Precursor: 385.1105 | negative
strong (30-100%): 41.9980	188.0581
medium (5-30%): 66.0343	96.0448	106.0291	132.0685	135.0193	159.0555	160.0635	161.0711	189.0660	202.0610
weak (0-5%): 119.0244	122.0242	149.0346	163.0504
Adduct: [M-H]-
Candidate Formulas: C11H20F2N6O5S (-1.6 ppm), C17H18F4N4S (-2.7 ppm), C19H16F2N4O3 (-3.3 ppm), C13H20F6O6 (+3.5 ppm); 73 CHNOPSFCl formulas within 5 ppm
Formula: C19H16F2N4O3
Smiles: O=C(Cn1cc(-c2nc(C3CC3)no2)ccc1=O)NCc1ccc(F)cc1F
Instrument: Orbitrap ID-X
Collision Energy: 60% (normalized)
